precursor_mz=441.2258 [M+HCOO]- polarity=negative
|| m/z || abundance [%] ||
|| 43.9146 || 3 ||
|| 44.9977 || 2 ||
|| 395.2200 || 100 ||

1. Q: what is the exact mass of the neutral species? 396.2274
2. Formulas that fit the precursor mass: C18H37O7P (-0.2 ppm), C21H28N6O2 (+0.6 ppm), C13H29F5N6O2 (+1.0 ppm), C21H36N2OS2 (+1.7 ppm), C15H34Cl2N8 (-1.9 ppm); 29 CHNOPSFCl formulas within 5 ppm
3. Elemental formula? C21H28N6O2
4. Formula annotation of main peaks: 395.2200 C21H27N6O2-
5. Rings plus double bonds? 11
6. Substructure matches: amide, benzene ring, piperidine
7. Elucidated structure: c1cccc(CCC(=O)N2CCC(NC(=O)C3CCc4nnnn4CC3)CC2)c1
8. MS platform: Orbitrap ID-X
9. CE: NCE 20%
